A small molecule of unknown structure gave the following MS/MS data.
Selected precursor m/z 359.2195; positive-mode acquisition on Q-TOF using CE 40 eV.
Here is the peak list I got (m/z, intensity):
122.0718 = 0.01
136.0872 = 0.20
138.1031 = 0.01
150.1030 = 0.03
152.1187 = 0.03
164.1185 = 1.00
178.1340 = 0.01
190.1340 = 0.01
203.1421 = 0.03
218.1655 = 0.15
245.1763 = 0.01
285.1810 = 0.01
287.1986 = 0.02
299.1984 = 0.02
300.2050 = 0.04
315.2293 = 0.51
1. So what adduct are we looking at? [M+H]+
2. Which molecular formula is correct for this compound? C18H26N6O2
3. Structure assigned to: 4-tert-butyl-6-[3-(4-ethyl-4H-1,2,4-triazol-3-yl)piperidin-1-yl]pyrimidine-2-carboxylic acid
4. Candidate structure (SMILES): CCn1cnnc1C1CCCN(c2cc(C(C)(C)C)nc(C(=O)O)n2)C1
